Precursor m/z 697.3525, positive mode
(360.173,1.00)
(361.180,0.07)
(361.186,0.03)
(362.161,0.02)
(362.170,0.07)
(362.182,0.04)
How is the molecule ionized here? [2M+Na]+. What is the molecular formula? C17H27N3O2S. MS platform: Bruker timsTOF Pro 2. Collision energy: 20/40/60 eV combined. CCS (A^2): 258.9.
